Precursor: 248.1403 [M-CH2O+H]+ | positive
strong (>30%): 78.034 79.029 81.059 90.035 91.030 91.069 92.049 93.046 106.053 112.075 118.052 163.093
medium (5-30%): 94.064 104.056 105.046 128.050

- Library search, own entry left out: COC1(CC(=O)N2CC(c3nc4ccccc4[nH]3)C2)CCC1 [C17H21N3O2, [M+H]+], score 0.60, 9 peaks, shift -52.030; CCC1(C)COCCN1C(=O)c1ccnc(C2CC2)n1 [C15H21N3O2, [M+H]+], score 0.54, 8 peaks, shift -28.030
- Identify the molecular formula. C14H19N3O3
- Which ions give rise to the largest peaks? 118.052 C7H6N2+, 93.046 C5H5N2+, 92.049 C6H6N+, 90.035 C6H4N+, 78.034 C5H4N+
- Deduced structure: CN(C)c1ccc(C(=O)N2CCCC(C(=O)O)C2)cn1
- Instrument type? Bruker timsTOF Pro 2
- Energy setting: 60 eV
- CCS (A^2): 184.7
